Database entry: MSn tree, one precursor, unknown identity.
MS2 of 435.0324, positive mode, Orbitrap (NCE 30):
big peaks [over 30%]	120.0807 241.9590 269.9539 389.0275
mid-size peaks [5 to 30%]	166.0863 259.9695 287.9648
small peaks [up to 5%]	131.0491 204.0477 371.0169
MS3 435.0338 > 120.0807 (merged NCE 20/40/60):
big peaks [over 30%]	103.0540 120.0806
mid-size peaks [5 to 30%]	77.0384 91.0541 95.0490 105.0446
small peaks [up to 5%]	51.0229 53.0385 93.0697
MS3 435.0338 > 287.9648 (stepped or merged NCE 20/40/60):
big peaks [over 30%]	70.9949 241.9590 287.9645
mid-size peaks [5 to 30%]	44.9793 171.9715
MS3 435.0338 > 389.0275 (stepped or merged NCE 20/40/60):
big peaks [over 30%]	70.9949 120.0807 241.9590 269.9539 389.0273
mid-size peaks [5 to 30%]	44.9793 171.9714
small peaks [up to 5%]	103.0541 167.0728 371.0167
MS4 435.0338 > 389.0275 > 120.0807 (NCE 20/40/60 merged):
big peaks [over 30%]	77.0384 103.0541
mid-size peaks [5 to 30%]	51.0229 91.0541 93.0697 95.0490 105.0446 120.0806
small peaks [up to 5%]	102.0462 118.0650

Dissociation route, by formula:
C20H17Cl2N2O3S+ -(C12H7Cl2NO3S)-> C8H10N+
C20H17Cl2N2O3S+ -(CH2O2)-> C19H15Cl2N2OS+ -(C11H5Cl2NOS)-> C8H10N+
adduct	[M+H]+
formula	C20H16Cl2N2O3S
smiles	O=C(Cc1csc(-c2c(Cl)cccc2Cl)n1)NC(Cc1ccccc1)C(=O)O
